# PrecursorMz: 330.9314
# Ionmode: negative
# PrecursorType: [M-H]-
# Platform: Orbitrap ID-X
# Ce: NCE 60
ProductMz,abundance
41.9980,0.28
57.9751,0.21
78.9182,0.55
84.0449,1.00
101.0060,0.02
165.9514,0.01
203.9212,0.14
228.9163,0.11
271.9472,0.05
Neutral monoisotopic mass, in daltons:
331.9386
What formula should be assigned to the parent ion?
C11H9BrClN2OS-
Annotate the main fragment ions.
84.0449 C4H6NO-, 78.9182 Br-, 41.9980 CNO-
Formula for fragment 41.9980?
CNO-
Determine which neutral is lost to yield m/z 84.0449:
C7H3BrClNS
Anything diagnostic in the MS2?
78.9182 = bromide; 41.9980 = cyanate
Identify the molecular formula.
C11H10BrClN2OS
What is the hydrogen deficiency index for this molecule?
7
Present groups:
amide; aniline nitrogen; benzene ring; aryl chloride; aryl bromide
Compound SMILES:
O=C(NC(=S)Nc1ccc(Br)c(Cl)c1)C1CC1
Compound:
N-[(4-bromo-3-chlorophenyl)carbamothioyl]cyclopropanecarboxamide
